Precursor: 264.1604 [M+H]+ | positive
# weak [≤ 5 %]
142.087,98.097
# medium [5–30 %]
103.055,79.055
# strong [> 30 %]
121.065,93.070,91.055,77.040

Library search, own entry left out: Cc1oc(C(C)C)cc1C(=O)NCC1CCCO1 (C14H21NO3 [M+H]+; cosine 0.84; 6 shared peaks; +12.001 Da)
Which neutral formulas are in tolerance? C12H22FNO4 (-0.6 ppm), C15H21NO3 (+3.7 ppm), C13H23F2NS (+4.5 ppm), C13H18FN5 (-5.7 ppm), C10H22ClN5O (+7.0 ppm); 9 CHNOPSFCl formulas within 10 ppm
Formula: C15H21NO3
Which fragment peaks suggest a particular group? 91.055 = benzyl/tropylium, 77.040 = phenyl
Which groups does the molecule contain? carboxylic acid; alcohol; tertiary amine; benzene ring; piperidine
2D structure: CC1CC(C(=O)O)CN(Cc2ccc(CO)cc2)C1
Instrument: Bruker timsTOF Pro 2
Collision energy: 40 eV
CCS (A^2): 166.2
